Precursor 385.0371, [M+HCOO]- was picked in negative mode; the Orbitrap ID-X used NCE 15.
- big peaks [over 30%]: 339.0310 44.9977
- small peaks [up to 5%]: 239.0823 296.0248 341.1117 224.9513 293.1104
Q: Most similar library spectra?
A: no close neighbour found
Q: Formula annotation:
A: C15H14Cl2N2O3
Q: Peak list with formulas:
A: 339.0310 C15H13Cl2N2O3-; 296.0248 C14H12Cl2NO2-; 239.0823 C14H11N2O2-
Q: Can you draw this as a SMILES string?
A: NC(=O)C1CCCN1C(=O)Cc1coc2c(Cl)c(Cl)ccc12
